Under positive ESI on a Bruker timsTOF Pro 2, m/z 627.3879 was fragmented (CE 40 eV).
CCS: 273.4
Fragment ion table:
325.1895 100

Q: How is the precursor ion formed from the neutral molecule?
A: [2M+Na]+
Q: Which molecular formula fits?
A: C18H26N2O2
Q: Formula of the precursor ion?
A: C36H52N4NaO4+
Q: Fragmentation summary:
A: 325.1895 C18H26N2NaO2+
